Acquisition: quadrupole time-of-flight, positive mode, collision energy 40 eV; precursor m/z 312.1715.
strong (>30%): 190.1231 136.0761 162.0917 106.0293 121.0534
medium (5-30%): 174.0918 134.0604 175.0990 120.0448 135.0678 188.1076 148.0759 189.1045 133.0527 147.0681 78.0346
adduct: [M+H]+
formula: C18H21N3O2
smiles: COc1ccccc1N1CCC(NC(=O)c2cccnc2)CC1
name: N-[1-(2-methoxyphenyl)piperidin-4-yl]pyridine-3-carboxamide
